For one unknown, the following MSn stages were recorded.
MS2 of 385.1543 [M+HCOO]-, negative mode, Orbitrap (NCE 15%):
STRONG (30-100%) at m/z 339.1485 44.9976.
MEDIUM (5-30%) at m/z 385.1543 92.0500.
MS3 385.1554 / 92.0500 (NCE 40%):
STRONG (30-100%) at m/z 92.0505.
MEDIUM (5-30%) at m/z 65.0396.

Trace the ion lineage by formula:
C16H25N4O5S-, minus C10H19N3O5S gives C6H6N-
Formula: C15H24N4O3S
Smiles: c1(NC(=O)NCC2CCN(S(=O)(=O)N(C)C)CC2)ccccc1
